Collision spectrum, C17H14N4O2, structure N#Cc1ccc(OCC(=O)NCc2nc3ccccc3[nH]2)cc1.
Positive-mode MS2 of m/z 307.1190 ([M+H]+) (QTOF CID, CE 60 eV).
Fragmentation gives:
77.039 ... 32 (C6H5+)
92.050 ... 6 (C6H6N+)
102.034 ... 14 (C7H4N+)
103.042 ... 8 (C7H5N+)
104.050 ... 51 (C7H6N+)
119.061 ... 42 (C7H7N2+)
130.053 ... 8 (C8H6N2+)
131.061 ... 100 (C8H7N2+)
146.072 ... 23 (C8H8N3+)
158.048 ... 4 (C9H6N2O+)
CCS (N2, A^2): 177.1
